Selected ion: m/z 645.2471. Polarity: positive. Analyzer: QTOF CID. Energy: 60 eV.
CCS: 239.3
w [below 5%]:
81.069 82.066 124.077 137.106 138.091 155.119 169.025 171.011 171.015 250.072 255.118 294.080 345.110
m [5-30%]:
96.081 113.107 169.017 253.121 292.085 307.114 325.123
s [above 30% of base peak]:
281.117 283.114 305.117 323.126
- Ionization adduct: [2M+H]+
- What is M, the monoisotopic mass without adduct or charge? 322.1197
- Assigned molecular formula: C15H19ClN4O2
- The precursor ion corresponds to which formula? C30H39Cl2N8O4+
- Peak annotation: 281.117 C13H18ClN4O+; 169.017 C7H6ClN2O+; 96.081 C6H10N+
- What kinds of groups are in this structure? amide; lactam; pyrrolidine; pyrazole; aryl chloride
- 2D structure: CN1CC2CCC(CC1=O)N2C(=O)c1[nH]nc(C2CC2)c1Cl
